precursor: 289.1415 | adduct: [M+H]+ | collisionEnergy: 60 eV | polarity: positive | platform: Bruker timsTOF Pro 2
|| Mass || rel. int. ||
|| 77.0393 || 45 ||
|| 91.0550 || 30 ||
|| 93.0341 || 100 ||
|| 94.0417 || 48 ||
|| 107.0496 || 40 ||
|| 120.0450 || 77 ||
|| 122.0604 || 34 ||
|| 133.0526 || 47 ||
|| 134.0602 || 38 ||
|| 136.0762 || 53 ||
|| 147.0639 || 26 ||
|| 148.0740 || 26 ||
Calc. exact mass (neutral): 288.1335. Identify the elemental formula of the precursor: C13H17N6O2+. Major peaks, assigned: 136.0762 C8H10NO+; 134.0602 C8H8NO+; 122.0604 C7H8NO+; 120.0450 C7H6NO+; 107.0496 C7H7O+; 93.0341 C6H5O+; 77.0393 C6H5+. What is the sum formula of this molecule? C13H16N6O2. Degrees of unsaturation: 9. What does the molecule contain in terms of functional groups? amide, phenol, aniline nitrogen, benzene ring, piperazine. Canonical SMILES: C1CN(C(=O)Cn2cnnn2)CCN1c1cccc(O)c1.
